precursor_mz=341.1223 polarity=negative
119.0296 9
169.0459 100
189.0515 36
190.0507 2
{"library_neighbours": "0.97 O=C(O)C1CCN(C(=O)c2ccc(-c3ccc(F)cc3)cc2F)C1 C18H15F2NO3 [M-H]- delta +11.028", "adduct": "[M-H]-", "formula": "C18H16F2N4O", "groups": "amide; benzene ring; aryl fluoride", "smiles": "Cc1nnc(CNC(=O)c2ccc(-c3ccc(F)cc3)cc2F)n1C", "instrument": "Bruker timsTOF Pro 2", "collision_energy": "40 eV", "ccs": "188.2"}
